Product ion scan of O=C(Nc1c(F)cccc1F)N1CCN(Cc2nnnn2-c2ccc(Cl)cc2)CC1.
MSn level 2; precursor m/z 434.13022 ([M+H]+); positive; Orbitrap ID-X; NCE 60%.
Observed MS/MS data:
[44.04928, 81] C2H6N+
[56.04919, 351] C3H6N+
[70.06476, 457] C4H8N+
[97.07565, 146] C5H9N2+
[99.09127, 999] C5H11N2+
[113.07056, 123] C5H9N2O+
[179.00044, 126]
[254.10997, 79] C12H14F2N3O+
